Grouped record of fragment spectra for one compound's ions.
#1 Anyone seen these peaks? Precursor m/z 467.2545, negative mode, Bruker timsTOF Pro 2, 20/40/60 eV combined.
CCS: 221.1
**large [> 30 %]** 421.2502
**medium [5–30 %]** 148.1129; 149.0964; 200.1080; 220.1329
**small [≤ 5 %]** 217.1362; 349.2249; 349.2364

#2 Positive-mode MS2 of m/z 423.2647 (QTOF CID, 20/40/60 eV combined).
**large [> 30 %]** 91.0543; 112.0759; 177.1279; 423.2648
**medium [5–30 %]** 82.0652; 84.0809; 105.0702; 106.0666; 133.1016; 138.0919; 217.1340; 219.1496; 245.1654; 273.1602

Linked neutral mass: 422.2563 from 467.2545 as [M+HCOO]-, 422.2574 from 423.2647 as [M+H]+
{"formula": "C26H34N2O3", "fragments": "from the [M+HCOO]- precursor, 421.2502 C26H33N2O3-, 220.1329 C13H18NO2-, 200.1080 C13H14NO-, 149.0964 C10H13O-, 148.1129 C10H14N-", "smiles": "CC(Oc1cccc(C(C)(C)C)c1)C(=O)N1CCC(C(=O)NCc2ccccc2)CC1", "name": "N-benzyl-1-[2-(3-tert-butylphenoxy)propanoyl]piperidine-4-carboxamide"}
